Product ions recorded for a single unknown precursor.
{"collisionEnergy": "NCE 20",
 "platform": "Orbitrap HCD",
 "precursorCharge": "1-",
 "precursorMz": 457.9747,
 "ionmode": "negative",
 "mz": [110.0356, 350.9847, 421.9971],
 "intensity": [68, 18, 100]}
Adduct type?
[M+Cl]-
Monoisotopic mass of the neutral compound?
423.0057
Assign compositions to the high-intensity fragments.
421.9971 C17H11Cl3N5O2-; 350.9847 C17H5Cl2N4O-; 110.0356 C4H4N3O-
Chemical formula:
C17H12Cl3N5O2
What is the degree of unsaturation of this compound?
13
Can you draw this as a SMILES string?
NC(=O)c1nnn(Cc2cc(Cl)c(C(=O)c3ccc(Cl)cc3)c(Cl)c2)c1N
Q: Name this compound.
Carboxyamidotriazole
